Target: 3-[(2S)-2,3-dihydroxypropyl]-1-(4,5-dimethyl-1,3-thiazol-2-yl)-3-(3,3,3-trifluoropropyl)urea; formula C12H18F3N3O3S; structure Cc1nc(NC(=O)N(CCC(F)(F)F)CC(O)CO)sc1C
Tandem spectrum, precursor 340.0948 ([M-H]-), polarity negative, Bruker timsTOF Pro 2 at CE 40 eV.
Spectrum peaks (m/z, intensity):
s (over 30%):
127.0337
m (5 to 30%):
71.0142 110.0409 112.0104 116.0362
w (up to 5%):
90.0349
Collision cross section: 177.4
